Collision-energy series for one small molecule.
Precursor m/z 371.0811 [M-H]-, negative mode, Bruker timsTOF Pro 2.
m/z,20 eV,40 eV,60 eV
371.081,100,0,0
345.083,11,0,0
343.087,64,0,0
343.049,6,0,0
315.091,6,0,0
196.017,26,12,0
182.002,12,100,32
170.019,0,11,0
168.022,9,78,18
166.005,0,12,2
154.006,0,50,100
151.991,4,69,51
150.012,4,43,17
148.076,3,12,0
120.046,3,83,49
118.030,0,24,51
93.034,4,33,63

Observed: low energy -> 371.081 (C19H16ClN2O4-) base peak; high energy -> 154.006 (C7H5ClNO-) base peak.
{"fragments": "343.087 C18H16ClN2O3-, 196.017 C9H7ClNO2-, 182.002 C8H5ClNO2-, 168.022 C8H7ClNO-, 166.005 C8H5ClNO-, 154.006 C7H5ClNO-, 151.991 C7H3ClNO-, 150.012 C8H5ClN-", "formula": "C19H17ClN2O4", "smiles": "O=C(CN1C(=O)COc2ccc(Cl)cc21)NC1CCOc2ccccc21", "name": "2-(6-chloro-3-oxo-3,4-dihydro-2H-1,4-benzoxazin-4-yl)-N-(3,4-dihydro-2H-1-benzopyran-4-yl)acetamide"}
